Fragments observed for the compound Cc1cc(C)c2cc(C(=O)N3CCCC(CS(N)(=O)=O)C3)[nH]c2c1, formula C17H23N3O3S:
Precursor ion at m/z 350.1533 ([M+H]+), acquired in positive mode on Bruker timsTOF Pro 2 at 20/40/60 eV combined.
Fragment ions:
Ion m/z:
79.0552 81.0710 96.0813 98.0974 117.0707 124.0764 144.0814 162.0592 172.0763 179.0855 205.0648 350.1539
rel_int:
5 9 2 5 30 5 17 8 100 8 50 29
label:
[C6H7+] [C6H9+] [C6H10N+] [C6H12N+] - [C7H10NO+] [C10H10N+] [C6H12NO2S+] [C11H10NO+] - - [C17H24N3O3S+]
Collision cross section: 186.1
